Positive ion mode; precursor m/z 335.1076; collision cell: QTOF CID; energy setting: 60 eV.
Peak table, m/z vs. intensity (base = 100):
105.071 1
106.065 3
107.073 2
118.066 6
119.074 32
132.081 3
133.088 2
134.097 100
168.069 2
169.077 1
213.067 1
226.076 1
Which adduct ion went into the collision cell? [M+H]+
Monoisotopic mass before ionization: 334.0987
Annotated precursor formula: C16H19N2O4S+
Which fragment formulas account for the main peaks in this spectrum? 134.097 C9H12N+, 132.081 C9H10N+
Q: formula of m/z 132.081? C9H10N+
Anyone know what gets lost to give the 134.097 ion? C7H7NO4S
Composition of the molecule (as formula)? C16H18N2O4S
Hydrogen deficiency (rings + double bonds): 9
Functional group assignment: carboxylic acid; aniline nitrogen; sulfonamide; benzene ring; pyridine
Annotation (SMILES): CC(C)c1ccc(N(C)S(=O)(=O)c2cc(C(=O)O)ccn2)cc1
